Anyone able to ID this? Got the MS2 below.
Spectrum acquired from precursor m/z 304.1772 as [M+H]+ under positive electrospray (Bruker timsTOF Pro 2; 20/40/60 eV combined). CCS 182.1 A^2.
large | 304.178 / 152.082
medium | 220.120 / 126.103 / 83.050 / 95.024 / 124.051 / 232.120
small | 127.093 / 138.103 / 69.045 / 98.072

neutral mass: 303.1695
precursor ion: C15H22N5O2+
fragments: 220.120 C10H14N5O+; 152.082 C7H10N3O+; 126.103 C6H12N3+
formula: C15H21N5O2
rdbe: 8
groups: amide; pyrazole
name: N-(3-ethyl-1-methyl-1H-pyrazol-5-yl)-1-(oxan-4-yl)-1H-pyrazole-5-carboxamide
smiles: CCc1cc(NC(=O)c2ccnn2C2CCOCC2)n(C)n1
